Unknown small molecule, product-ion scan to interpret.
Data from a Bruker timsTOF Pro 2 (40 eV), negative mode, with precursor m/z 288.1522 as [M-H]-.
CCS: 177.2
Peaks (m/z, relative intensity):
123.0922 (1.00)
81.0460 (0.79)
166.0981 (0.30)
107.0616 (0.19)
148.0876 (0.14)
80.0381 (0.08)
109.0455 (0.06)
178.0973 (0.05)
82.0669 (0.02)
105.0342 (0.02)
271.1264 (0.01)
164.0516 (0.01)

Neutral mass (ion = [M-H]-): 288.1522 + 1.0073 = 289.1595 Da.
Mass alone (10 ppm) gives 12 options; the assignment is C16H20FN3O, error +1.5 ppm, RDBE 8.
Taking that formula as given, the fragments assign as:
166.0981 C8H12N3O-, loss of C8H7F
148.0876 C8H10N3-, loss of C8H9FO
123.0922 C7H11N2-, loss of C9H8FNO
107.0616 C6H7N2-, loss of C10H12FNO
81.0460 C4H5N2-, loss of C12H14FNO
Cleavage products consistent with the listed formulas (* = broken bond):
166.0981 *NC(=O)c1cc(CC(C)C)n[nH]1
123.0922 *c1cc(CC(C)C)n[nH]1
81.0460 *Cc1cc(*)[nH]n1
The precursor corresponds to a C16H20FN3O species with structure c1(CC(C)C)cc(C(=O)NCCc2ccc(F)cc2)[nH]n1.
